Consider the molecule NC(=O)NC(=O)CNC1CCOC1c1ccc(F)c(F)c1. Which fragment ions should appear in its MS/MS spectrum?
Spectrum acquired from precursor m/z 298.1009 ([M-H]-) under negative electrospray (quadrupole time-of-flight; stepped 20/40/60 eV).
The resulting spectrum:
**>30%** 113.021 [C6H3F2-] / 255.095 [C12H13F2N2O2-] / 298.101 [C13H14F2N3O3-]
**5-30%** 73.041 [C2H5N2O-] / 111.056 [C5H7N2O-] / 208.060 [C11H8F2NO-]
**<5%** 73.009 / 238.072
Collision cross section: 174.6
